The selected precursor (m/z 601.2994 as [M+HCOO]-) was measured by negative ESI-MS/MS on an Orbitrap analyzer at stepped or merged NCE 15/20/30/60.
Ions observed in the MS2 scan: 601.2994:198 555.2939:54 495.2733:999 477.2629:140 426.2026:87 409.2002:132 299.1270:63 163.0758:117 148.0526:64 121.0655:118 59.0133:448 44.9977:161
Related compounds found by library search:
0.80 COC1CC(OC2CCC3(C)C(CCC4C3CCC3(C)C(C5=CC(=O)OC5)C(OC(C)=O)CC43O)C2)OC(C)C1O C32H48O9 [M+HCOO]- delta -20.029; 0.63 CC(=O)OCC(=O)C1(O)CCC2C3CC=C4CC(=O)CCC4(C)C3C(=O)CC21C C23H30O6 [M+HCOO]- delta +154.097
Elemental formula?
C32H44O8
Formula, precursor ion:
C33H45O10-
Fragmentation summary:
495.2733 C30H39O6-, 477.2629 C30H37O5-, 409.2002 C25H29O5-, 59.0133 C2H3O2-, 44.9977 CHO2-
Which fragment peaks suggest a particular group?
59.0133 = acetate or sugar cross-ring ion
Likely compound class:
Steroids and steroid derivatives / Cucurbitacins
What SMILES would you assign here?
CC(=O)OC(C)(C)C=CC(=O)C(C)(O)C1C(O)CC2(C)C3CC=C4C(C=C(O)C(=O)C4(C)C)C3(C)C(=O)CC12C
What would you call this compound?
Cucurbitacin E
Most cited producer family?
Cucurbitaceae
